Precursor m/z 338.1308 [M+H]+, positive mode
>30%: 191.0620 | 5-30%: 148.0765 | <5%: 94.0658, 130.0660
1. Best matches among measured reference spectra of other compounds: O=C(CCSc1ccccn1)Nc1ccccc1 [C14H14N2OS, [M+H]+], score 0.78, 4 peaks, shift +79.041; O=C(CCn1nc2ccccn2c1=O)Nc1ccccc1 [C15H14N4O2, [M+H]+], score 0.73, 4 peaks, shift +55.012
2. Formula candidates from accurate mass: C19H16FN3O2 (+2.6 ppm), C16H20ClF4N (+4.4 ppm), C14H14F3N7 (-8.2 ppm), C12H23ClF3NO4 (-9.6 ppm); 62 CHNOPSFCl formulas within 10 ppm
3. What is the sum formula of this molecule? C19H16FN3O2
4. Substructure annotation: amide, benzene ring, aryl fluoride
5. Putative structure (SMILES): C(Cn1nc(-c2ccc(F)cc2)ccc1=O)C(=O)Nc1ccccc1
6. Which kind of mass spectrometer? Bruker timsTOF Pro 2
7. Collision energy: 40 eV
8. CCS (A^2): 183.1
